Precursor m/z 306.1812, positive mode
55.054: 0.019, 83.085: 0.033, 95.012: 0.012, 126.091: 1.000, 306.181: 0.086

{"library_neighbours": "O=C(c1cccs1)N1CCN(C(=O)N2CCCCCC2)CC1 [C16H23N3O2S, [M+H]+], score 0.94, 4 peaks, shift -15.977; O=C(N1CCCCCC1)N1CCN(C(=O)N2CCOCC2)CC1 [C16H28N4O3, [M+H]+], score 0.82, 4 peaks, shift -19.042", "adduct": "[M+H]+", "neutral_mass": "305.1739", "candidate_formulas": "C16H23N3O3 (-0.1 ppm), C14H25F2N3S (+0.6 ppm), C9H23N9OS (-2.3 ppm); 8 CHNOPSFCl formulas within 5 ppm", "formula": "C16H23N3O3", "precursor_ion": "C16H24N3O3+", "fragments": "126.091 C7H12NO+; 83.085 C6H11+", "smiles": "CC1CCN(C(=O)N2CCN(C(=O)c3ccco3)CC2)CC1", "name": "1-(2-furoyl)-4-[(4-methyl-1-piperidinyl)carbonyl]piperazine", "instrument": "Orbitrap ID-X", "collision_energy": "NCE 20%"}
